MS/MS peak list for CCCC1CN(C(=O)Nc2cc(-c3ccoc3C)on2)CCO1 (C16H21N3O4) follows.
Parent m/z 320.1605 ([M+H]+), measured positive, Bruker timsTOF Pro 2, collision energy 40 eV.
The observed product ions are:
peaks = {69.070: (17, "C5H9+"), 70.029: (78, "C3H4NO+"), 74.060: (18, "C3H8NO+"), 88.040: (13, "C3H6NO2+"), 109.029: (100, "C6H5O2+"), 120.045: (47, "C7H6NO+"), 124.051: (16, "C5H6N3O+"), 130.123: (68, "C7H16NO+"), 135.056: (57, "C7H7N2O+"), 136.040: (16, "C7H6NO2+"), 163.050: (18, "C8H7N2O2+"), 191.046: (68, "C9H7N2O3+")}
Collision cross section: 182.2
